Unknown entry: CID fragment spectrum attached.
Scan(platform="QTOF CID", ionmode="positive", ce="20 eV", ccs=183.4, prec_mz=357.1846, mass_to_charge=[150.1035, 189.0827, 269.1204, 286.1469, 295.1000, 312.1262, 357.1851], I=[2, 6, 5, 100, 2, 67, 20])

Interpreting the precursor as [M+H]+ gives M = 357.1846 - 1.0073, i.e. 356.1773 Da.
formula_candidates=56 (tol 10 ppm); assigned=C18H21FN6O; error=+3.5 ppm; rdbe=11
Formulas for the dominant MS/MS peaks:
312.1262 C16H15FN5O+, loss of dimethylamine or ethylamine (C2H7N)
286.1469 C15H17FN5+, loss of C3H5NO
269.1204 C15H14FN4+, loss of C3H8N2O
189.0827 C11H10FN2+, loss of C7H12N4O
Annotated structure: 1-{3-[1-(2-cyano-3-fluorophenyl)piperidin-3-yl]-1H-pyrazol-4-yl}-3-ethylurea (C18H21FN6O), CCNC(=O)Nc1c[nH]nc1C1CCCN(c2cccc(F)c2C#N)C1
A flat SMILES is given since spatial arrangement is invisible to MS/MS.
